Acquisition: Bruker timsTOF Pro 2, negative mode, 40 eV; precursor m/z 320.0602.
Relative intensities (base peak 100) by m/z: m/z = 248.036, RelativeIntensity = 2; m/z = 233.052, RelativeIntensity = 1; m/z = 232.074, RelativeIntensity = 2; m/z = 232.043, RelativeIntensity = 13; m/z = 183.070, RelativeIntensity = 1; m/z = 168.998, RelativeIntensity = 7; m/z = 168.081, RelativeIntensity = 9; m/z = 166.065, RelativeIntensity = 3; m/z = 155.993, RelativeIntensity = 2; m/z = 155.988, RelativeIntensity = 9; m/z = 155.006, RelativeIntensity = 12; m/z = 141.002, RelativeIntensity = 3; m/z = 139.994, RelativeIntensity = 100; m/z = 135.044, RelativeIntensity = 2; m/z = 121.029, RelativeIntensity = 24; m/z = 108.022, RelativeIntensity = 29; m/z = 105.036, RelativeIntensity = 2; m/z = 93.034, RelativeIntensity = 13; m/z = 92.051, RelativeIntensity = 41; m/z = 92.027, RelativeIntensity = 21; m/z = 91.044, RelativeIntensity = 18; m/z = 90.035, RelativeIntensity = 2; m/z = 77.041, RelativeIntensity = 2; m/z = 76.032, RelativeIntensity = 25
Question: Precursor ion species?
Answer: [M-H]-
Question: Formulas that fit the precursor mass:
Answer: C11H11F4N5S (+1.1 ppm), C15H15NO5S (+1.2 ppm), C7H11F4N5O5 (-6.7 ppm); 71 CHNOPSFCl formulas within 10 ppm
Question: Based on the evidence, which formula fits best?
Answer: C15H15NO5S
Question: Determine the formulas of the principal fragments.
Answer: 139.994 C6H4O2S-; 121.029 C7H5O2-; 108.022 C6H4O2-; 92.051 C6H6N-; 76.032 C6H4-
Question: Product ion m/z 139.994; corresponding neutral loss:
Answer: C9H10NO3
Question: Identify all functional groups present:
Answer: carboxylic acid; aniline nitrogen; sulfonamide; benzene ring
Question: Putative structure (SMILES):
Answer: CCOc1ccc(S(=O)(=O)Nc2ccccc2)cc1C(=O)O
